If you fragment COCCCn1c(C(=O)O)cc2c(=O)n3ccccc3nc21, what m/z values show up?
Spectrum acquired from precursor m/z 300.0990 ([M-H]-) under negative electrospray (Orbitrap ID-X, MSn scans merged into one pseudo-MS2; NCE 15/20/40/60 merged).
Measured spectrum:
64.0192: 0.03 | 118.0412: 0.12 | 183.0438: 0.21 | 184.0515: 1.00 | 224.0825: 0.04 | 300.0978: 0.02
